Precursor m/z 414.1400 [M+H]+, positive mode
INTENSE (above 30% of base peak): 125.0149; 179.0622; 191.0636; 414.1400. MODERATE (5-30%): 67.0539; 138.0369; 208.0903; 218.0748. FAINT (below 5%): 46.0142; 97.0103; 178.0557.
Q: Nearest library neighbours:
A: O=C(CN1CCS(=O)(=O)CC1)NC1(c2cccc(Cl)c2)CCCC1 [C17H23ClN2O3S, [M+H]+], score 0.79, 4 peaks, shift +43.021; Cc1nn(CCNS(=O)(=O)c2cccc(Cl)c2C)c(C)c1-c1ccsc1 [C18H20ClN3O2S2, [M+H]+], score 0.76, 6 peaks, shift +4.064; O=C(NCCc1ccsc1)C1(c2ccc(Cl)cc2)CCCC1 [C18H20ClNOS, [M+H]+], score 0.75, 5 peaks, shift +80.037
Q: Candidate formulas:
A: C22H24ClN3OS (-0.3 ppm), C11H22F2N9O2PS (+1.1 ppm), C12H24F5N5OS2 (-3.7 ppm), C15H26ClF5NO2P (+4.2 ppm); 87 CHNOPSFCl formulas within 5 ppm
Q: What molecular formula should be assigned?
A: C22H24ClN3OS
Q: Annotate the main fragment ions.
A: 218.0748 C11H12N3S+, 208.0903 C10H14N3S+, 191.0636 C10H11N2S+, 179.0622 C11H12Cl+, 125.0149 C7H6Cl+, 67.0539 C5H7+
Q: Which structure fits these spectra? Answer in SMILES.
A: Cn1cc(-c2cccs2)nc1CCNC(=O)C1(c2ccc(Cl)cc2)CCCC1
Q: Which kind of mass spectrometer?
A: Orbitrap ID-X
Q: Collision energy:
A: stepped or merged NCE 20/45/60
